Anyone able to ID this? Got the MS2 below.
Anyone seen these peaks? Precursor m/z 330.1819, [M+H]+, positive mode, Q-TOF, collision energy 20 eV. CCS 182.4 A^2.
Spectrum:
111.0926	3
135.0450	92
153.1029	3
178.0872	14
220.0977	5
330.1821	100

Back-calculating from [M+H]+, 330.1819 - 1.0073 yields a neutral mass of 329.1746 Da.
Entry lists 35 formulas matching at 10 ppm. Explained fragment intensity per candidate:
C11H23N9OS 0.0 ppm, 100%
C18H23N3O3 +2.1 ppm, 100%
C13H24ClN7O +4.7 ppm, 100%
C12H24N7O2P +5.2 ppm, 100%
C11H20FN9O2 +6.8 ppm, 100%
Result: C18H23N3O3 (+2.1 ppm, RDBE 9). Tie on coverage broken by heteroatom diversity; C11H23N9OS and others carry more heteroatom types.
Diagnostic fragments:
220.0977 C12H14NO3+, loss of C6H10N2
178.0872 C10H12NO2+, loss of C8H12N2O
135.0450 C8H7O2+, loss of C10H17N3O; methylenedioxybenzyl or methoxybenzoyl
111.0926 C6H11N2+, loss of C12H13NO3
Putative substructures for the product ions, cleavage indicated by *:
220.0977 *C1COCCN1C(=O)c1ccc(OC)cc1
178.0872 *CCN(*)C(=O)c1ccc(OC)cc1
135.0450 *C(=O)c1ccc(OC)cc1
111.0926 *c1c(C)nn(C)c1C
Conclusion: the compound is Cc1c(C2COCCN2C(=O)c2ccc(OC)cc2)c(C)nn1C, formula C18H23N3O3.
No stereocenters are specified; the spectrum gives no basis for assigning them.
